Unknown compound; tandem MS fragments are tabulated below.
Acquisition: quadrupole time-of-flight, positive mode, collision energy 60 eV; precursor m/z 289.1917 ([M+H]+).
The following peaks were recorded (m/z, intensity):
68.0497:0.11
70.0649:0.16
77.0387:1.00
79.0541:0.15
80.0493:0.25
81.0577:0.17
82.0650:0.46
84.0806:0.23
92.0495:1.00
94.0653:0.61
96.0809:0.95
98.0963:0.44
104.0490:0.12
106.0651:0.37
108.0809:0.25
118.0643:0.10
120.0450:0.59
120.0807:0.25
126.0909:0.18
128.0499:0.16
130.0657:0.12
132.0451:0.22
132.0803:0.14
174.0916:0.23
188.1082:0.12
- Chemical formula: C17H24N2O2
- Elucidated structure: O1CC(C)(CN2CCC(C(=O)Nc3ccccc3)CC2)C1
